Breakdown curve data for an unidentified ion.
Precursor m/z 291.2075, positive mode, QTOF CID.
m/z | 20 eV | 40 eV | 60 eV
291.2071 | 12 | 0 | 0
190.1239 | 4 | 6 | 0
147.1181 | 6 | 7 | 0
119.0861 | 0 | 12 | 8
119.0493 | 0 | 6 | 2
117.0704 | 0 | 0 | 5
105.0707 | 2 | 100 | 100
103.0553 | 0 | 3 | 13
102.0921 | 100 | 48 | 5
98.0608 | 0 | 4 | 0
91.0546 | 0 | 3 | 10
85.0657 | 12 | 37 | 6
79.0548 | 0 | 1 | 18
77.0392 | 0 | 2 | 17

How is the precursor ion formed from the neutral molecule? [M+H]+
What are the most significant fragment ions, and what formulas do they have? 119.0861 C9H11+, 102.0921 C5H12NO+, 85.0657 C5H9O+, 79.0548 C6H7+, 77.0392 C6H5+
Anyone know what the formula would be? C17H26N2O2
What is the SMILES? Cc1ccc(C(C)(C)CNC(=O)NC2CCOCC2)cc1
